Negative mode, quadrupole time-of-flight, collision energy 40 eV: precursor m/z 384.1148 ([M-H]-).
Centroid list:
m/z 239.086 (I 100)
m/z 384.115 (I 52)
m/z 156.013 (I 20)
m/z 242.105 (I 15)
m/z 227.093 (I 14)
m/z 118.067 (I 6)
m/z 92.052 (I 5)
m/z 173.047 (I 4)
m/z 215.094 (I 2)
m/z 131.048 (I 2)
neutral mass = 385.1209
formula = C18H19N5O3S
fragments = 242.105 C12H12N5O-; 239.086 C11H15N2O2S-; 156.013 C6H6NO2S-
rdbe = 12
groups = amide, sulfonamide, benzene ring, piperidine
smiles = C1CC(NS(=O)(=O)c2ccccc2)CCN1C(=O)c1ccc2[nH]nnc2c1
